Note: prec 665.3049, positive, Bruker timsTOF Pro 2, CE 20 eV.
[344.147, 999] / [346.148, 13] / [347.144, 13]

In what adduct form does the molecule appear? [2M+Na]+
Formula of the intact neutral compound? C17H23NO5
Interpreted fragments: 344.147 C17H23NNaO5+
